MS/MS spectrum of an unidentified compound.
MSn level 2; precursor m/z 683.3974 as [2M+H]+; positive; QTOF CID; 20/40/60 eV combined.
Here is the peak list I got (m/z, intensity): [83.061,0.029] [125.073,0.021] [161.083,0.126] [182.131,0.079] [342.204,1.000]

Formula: C17H23N7O
Smiles: CN1CCOC(CNc2ccnc3c2cnn3C)C1c1cncn1C
